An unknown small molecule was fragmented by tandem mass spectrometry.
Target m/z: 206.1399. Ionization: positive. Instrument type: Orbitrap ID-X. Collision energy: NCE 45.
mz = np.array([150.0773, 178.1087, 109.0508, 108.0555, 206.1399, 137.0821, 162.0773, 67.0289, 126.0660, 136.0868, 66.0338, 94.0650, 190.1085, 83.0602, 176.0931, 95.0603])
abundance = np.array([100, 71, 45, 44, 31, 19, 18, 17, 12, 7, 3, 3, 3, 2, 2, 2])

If [M+H]+ is correct, the neutral compound is 206.1399 - 1.0073 = 205.1326 Da.
The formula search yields C10H15N5 as the only fit within 5 ppm (error -0.6 ppm; RDBE 6).
Sub-formulas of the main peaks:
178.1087 C8H12N5+, loss of ethylene (C2H4)
162.0773 C7H8N5+, loss of C3H8
150.0773 C6H8N5+, loss of C4H8
Suggested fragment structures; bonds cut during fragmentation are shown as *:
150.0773 *N(*)c1cc(C)nc2ncnn12
Final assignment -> trapidil, C10H15N5, CCN(CC)c1cc(C)nc2ncnn12
